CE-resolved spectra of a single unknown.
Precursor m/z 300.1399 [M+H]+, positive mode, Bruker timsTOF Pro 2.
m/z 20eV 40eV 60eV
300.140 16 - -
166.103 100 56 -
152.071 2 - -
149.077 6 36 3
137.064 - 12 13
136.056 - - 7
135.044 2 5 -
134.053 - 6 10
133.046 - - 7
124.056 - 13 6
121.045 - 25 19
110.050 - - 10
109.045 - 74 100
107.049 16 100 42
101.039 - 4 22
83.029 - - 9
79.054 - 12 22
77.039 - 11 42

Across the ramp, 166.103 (C10H13FN+) is the base peak at the low end and 109.045 (C7H6F+) at the high end.
1. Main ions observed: 166.103 C10H13FN+, 149.077 C10H10F+, 137.064 C8H8FN+, 121.045 C8H6F+, 109.045 C7H6F+, 107.049 C7H7O+, 101.039 C8H5+, 79.054 C6H7+
2. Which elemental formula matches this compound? C18H18FNO2
3. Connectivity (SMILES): O=C(Cc1ccccc1O)NCC1(c2ccc(F)cc2)CC1
